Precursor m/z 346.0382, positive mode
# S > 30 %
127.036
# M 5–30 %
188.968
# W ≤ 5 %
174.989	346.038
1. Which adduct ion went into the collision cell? [M+H]+
2. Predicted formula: C14H13F2NO3S2
3. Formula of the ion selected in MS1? C14H14F2NO3S2+
4. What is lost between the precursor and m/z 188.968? C8H9F2N
5. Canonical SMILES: CN(Cc1ccc(F)c(F)c1)C(=O)c1sccc1S(C)(=O)=O
6. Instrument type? Bruker timsTOF Pro 2
7. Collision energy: 20 eV
8. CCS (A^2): 170.1
